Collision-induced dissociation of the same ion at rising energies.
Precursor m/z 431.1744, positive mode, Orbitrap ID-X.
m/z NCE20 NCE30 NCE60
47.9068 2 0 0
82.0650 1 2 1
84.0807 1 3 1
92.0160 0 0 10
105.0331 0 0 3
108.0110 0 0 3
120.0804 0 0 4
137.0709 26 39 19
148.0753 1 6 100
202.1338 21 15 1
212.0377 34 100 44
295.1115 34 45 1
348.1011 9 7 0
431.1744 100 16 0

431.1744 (C21H27N4O4S+) dominates at low energy and 148.0753 (C9H10NO+) at high energy.
Which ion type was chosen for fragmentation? [M+H]+. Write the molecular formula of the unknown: C21H26N4O4S. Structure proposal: CN(C)S(=O)(=O)c1ccc(C(=O)N2CCC(n3nc(C4CC4)ccc3=O)CC2)cc1.
